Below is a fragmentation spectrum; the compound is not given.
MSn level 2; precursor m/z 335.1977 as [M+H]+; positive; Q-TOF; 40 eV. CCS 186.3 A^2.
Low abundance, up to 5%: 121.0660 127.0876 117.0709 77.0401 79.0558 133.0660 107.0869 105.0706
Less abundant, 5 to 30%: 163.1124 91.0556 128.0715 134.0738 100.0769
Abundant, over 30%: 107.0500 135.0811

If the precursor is [M+H]+, then M = 335.1977 - 1.0073 = 334.1904 Da.
There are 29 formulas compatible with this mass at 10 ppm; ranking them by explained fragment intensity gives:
C18H26N2O4 +3.5 ppm, 98%
C12H27N6O3P +6.6 ppm, 98%
C13H24F2N6O2 -7.4 ppm, 98%
C11H23FN8O3 +8.1 ppm, 98%
Candidate C18H26N2O4 preferred (+3.5 ppm, RDBE 7); candidates such as C12H27N6O3P achieve the same coverage only with more heteroatom kinds.
Given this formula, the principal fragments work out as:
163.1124 C11H15O+, loss of C7H12N2O3
135.0811 C9H11O+, loss of C9H16N2O3
134.0738 C9H10O+, loss of C9H17N2O3
128.0715 C6H10NO2+, loss of C12H17NO2
127.0876 C6H11N2O+, loss of C12H16O3
121.0660 C8H9O+, loss of C10H18N2O3
107.0500 C7H7O+, loss of C11H20N2O3
100.0769 C5H10NO+, loss of C13H17NO3
91.0556 C7H7+, loss of C11H20N2O4; benzyl/tropylium
Assigned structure CCOc1ccccc1C(CC)NC(=O)CN1CCCC1C(=O)O; molecular formula C18H26N2O4.
